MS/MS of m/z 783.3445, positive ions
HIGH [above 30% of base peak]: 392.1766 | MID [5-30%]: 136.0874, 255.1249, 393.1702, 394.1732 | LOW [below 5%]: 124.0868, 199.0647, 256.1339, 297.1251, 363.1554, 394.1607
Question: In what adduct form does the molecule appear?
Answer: [2M+H]+
Question: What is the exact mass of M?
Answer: 391.1678
Question: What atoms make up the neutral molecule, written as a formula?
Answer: C18H25N5O3S
Question: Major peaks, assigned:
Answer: 136.0874 C7H10N3+
Question: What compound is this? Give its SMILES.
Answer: CCN(CC)C(=O)c1ccc(S(=O)(=O)NCc2nnc(C)n2C2CC2)cc1
Question: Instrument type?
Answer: Bruker timsTOF Pro 2
Question: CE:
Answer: 60 eV
Question: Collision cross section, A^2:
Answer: 274.0
